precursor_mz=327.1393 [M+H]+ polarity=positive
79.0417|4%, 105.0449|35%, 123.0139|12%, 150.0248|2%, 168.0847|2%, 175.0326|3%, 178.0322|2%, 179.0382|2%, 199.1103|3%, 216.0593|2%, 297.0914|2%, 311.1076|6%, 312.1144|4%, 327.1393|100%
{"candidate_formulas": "C16H18N6S (+2.0 ppm), C12H23FN2O5S (+2.6 ppm), C10H20F2N6O2S (-5.0 ppm); 53 CHNOPSFCl formulas within 10 ppm", "formula": "C16H18N6S", "precursor_ion": "C16H19N6S+", "smiles": "Cc1cc(Sc2nnc(-c3ccncc3)[nH]2)nc(C(C)(C)C)n1", "instrument": "Bruker timsTOF Pro 2", "collision_energy": "stepped 20/40/60 eV", "ccs": "188.0"}
